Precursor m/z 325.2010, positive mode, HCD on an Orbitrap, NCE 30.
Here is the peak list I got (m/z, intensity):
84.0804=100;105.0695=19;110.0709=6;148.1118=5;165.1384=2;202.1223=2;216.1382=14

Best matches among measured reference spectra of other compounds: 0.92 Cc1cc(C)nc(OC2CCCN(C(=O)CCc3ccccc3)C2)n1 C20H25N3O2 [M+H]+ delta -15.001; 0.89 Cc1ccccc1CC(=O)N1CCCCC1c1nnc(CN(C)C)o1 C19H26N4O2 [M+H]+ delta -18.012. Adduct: [M+H]+. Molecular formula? C19H24N4O. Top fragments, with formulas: 216.1382 C14H18NO+; 148.1118 C10H14N+; 110.0709 C5H8N3+; 105.0695 C8H9+; 84.0804 C5H10N+. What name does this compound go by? (2R)-1-[(3RS,4RS)-3-methyl-4-[4-(prop-1-en-1-yl)-1H-1,2,3-triazol-1-yl]pyrrolidin-1-yl]-2-phenylpropan-1-one. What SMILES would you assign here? CC=Cc1cn(C2CN(C(=O)C(C)c3ccccc3)CC2C)nn1.
